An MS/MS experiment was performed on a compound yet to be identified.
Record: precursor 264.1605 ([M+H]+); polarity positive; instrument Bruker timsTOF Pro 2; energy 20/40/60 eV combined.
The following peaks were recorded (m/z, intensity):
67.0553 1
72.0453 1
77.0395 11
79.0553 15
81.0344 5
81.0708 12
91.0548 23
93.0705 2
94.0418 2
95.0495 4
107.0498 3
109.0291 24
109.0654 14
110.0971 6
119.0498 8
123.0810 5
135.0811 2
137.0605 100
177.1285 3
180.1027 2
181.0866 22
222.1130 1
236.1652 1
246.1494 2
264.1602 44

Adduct [M+H]+ -> M = 264.1605 - 1.0073 = 263.1532 Da
My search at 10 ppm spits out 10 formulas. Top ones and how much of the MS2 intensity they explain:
C15H21NO3 +4.1 ppm, 82%
C9H22N5O2P +8.0 ppm, 26%
C8H18FN7O2 +10.0 ppm, 15%
Result: C15H21NO3 explains the most MS/MS signal at +4.1 ppm, RDBE 6.
Candidate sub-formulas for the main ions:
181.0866 C10H13O3+, loss of C5H9N
137.0605 C8H9O2+, loss of C7H13NO
109.0654 C7H9O+, loss of C8H13NO2
109.0291 C6H5O2+, loss of C9H17NO
91.0548 C7H7+, loss of C8H15NO3
81.0708 C6H9+, loss of C9H13NO3
79.0553 C6H7+, loss of C9H15NO3
Bond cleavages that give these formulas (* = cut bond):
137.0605 *C(=O)c1occc1C(C)C
109.0654 *c1occc1C(C)C
Formula C15H21NO3 - structure CC(C)c1ccoc1C(=O)N1CCOC(C2CC2)C1.
